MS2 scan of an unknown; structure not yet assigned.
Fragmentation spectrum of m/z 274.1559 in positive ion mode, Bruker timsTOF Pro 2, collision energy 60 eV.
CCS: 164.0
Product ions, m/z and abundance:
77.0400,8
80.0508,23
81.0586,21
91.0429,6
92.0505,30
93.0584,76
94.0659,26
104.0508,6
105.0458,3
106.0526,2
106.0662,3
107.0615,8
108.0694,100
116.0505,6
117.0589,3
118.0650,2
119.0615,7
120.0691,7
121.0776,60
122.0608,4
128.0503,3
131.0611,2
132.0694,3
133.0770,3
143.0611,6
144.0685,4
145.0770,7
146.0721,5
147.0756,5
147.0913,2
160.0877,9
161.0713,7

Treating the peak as [M+H]+ leaves a neutral of 274.1559 - 1.0073 = 273.1486 Da.
14 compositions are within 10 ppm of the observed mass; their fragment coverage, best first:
C15H19N3O2 +3.3 ppm, 99%
C8H16FN9O +8.9 ppm, 97%
C10H17F2N7 -10.0 ppm, 90%
C8H19N9S +0.8 ppm, 88%
Selected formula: C15H19N3O2 (error +3.3 ppm, RDBE 8).
Key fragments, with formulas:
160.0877 C9H10N3+, loss of C6H10O2
121.0776 C7H9N2+, loss of C8H11NO2
108.0694 C6H8N2+, loss of C9H12NO2
94.0659 C6H8N+, loss of C9H12N2O2
93.0584 C6H7N+, loss of C9H13N2O2
92.0505 C6H6N+, loss of C9H14N2O2
80.0508 C5H6N+, loss of C10H14N2O2
The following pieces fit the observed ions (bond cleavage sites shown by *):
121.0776 *CNc1cccc(N*)c1
108.0694 *Nc1cccc(N*)c1
Solution: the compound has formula C15H19N3O2 and SMILES Cc1cc(CNc2cccc(NC(=O)C(C)C)c2)no1.
